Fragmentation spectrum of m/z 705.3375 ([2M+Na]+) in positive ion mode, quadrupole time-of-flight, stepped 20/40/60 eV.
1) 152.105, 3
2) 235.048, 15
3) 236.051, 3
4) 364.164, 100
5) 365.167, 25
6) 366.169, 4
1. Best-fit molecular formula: C19H23N3O3
2. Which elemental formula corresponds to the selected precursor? C38H46N6NaO6+
3. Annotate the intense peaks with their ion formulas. 364.164 C19H23N3NaO3+, 235.048 C12H8N2NaO2+
4. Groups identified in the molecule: urea; benzene ring; pyridine; piperidine
5. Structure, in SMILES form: CCOC1CCN(C(=O)Nc2cccc(Oc3ccccc3)n2)CC1
6. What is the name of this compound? 4-ethoxy-N-(6-phenoxypyridin-2-yl)piperidine-1-carboxamide
